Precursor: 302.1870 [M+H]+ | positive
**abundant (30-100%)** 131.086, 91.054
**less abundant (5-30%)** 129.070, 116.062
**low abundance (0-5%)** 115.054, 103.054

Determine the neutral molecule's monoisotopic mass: 301.1790
Elemental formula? C17H23N3O2
What's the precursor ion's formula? C17H24N3O2+
Top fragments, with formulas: 131.086 C10H11+; 129.070 C10H9+; 116.062 C9H8+; 115.054 C9H7+; 91.054 C7H7+
Predicted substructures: amide, tertiary amine, benzene ring, piperazine
Which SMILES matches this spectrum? Cc1ccccc1C1(C(=O)N2CCN(CC(N)=O)CC2)CC1
Compound: 2-{4-[1-(2-methylphenyl)cyclopropanecarbonyl]piperazin-1-yl}acetamide
Instrument: Bruker timsTOF Pro 2
Which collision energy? 40 eV
Collision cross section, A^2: 175.0
